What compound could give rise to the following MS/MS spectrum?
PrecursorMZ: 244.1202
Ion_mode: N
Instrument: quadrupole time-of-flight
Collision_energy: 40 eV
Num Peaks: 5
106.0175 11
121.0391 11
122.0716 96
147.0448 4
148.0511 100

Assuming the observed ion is [M-H]-, M is 244.1202 + 1.0073 = 245.1275 Da.
Candidate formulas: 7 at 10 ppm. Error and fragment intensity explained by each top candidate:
C12H15N5O -0.7 ppm, 100%
C9H16FN5O2 -5.4 ppm, 53%
C10H20N3O2P -7.5 ppm, 53%
C11H20ClN3O -8.2 ppm, 50%
Of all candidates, C12H15N5O explains the product ions best (-0.7 ppm, RDBE 8).
Fragments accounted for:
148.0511 C7H6N3O-, loss of C5H8N2
147.0448 C7H5N3O-, loss of C5H9N2
122.0716 C6H8N3-, loss of C6H6N2O
121.0391 C6H5N2O-, loss of C6H9N3
With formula C12H15N5O, the structure that explains the spectrum is Cn1ccc(CC(=O)Nc2cc(C3CC3)n[nH]2)n1.
